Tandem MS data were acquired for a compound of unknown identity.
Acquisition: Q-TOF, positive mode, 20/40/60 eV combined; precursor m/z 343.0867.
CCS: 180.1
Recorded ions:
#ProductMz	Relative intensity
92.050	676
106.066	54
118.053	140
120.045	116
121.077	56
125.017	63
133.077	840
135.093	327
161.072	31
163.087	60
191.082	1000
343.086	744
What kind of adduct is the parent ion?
[M+H]+
Interpret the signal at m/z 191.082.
C10H11N2O2+
Formula:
C16H14N4O3S
Structure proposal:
C1(=O)COC(c2nc(-c3cccs3)no2)C(c2cccnc2)N1C
